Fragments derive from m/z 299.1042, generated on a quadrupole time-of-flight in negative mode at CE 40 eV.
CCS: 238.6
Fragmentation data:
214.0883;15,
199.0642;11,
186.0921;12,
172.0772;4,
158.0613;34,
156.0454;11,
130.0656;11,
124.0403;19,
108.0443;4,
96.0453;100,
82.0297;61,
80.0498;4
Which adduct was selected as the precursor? [M-H]-
Predicted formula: C16H16N2O4
Resolved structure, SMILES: Cc1nc(C)c(C(=O)N2Cc3ccccc3CC2C(=O)O)o1
